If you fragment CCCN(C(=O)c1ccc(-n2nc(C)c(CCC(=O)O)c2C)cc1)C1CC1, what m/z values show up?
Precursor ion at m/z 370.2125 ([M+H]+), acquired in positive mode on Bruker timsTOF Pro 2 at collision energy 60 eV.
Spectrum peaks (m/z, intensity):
115.0551 [6]
142.0668 [7] (C10H8N+)
143.0730 [7] (C10H9N+)
144.0816 [8] (C10H10N+)
170.0854 [7] (C11H10N2+)
182.0895 [5]
183.0926 [15] (C12H11N2+)
184.1005 [100] (C12H12N2+)
240.1138 [9] (C14H14N3O+)
244.1214 [34] (C14H16N2O2+)
252.1140 [8] (C15H14N3O+)
Collision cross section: 201.4
